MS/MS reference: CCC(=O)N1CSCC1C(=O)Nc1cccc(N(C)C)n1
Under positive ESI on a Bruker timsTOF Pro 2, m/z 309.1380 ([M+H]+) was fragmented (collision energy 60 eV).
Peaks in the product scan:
{79.0420, 0.052} C5H5N+, {88.0219, 1.000} C3H6NS+, {92.0498, 0.080} C6H6N+, {93.0577, 0.056} C6H7N+, {94.0653, 0.132} C6H8N+, {95.0610, 0.060} C5H7N2+, {106.0528, 0.121} C6H6N2+, {121.0767, 0.403} C7H9N2+, {123.0796, 0.120}, {138.1027, 0.181} C7H12N3+, {150.1032, 0.239} C8H12N3+, {164.0826, 0.137} C8H10N3O+
